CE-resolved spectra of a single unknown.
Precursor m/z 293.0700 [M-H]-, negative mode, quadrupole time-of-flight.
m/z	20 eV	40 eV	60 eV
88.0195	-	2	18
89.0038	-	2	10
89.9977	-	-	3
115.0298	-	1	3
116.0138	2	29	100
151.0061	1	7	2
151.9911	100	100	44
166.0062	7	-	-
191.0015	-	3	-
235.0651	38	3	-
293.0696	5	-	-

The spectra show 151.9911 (C7H3ClNO-) as the strongest signal at low energy, with 116.0138 (C7H2NO-) taking its place at high energy.
1. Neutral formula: C14H15ClN2O3
2. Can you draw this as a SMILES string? N#Cc1ccc(OCC(=O)NCC2CCCO2)cc1Cl
